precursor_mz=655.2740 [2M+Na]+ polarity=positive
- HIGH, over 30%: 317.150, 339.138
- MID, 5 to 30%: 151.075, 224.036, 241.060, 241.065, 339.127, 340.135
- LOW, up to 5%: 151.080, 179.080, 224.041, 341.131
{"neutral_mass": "316.1423", "formula": "C17H20N2O4", "smiles": "COc1ccc(CN(C)C(=O)c2ccn(C)c(=O)c2)c(OC)c1", "instrument": "Bruker timsTOF Pro 2", "collision_energy": "40 eV", "ccs": "246.4"}
